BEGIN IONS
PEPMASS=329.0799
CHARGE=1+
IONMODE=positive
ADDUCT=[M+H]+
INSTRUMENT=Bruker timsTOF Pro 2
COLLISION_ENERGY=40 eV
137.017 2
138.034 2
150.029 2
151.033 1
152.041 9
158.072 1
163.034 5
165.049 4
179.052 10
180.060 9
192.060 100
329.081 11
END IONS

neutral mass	328.0718
precursor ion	C12H12F3N6S+
fragments	192.060 C9H10N3S+; 180.060 C8H10N3S+; 165.049 C8H9N2S+; 163.034 C8H7N2S+
formula	C12H11F3N6S
rdbe	9
groups	aniline nitrogen; thiophene; pyrimidine; trifluoromethyl
name	5,6-dimethyl-N-{[3-(trifluoromethyl)-1H-1,2,4-triazol-5-yl]methyl}thieno[2,3-d]pyrimidin-4-amine
smiles	Cc1sc2ncnc(NCc3nc(C(F)(F)F)n[nH]3)c2c1C
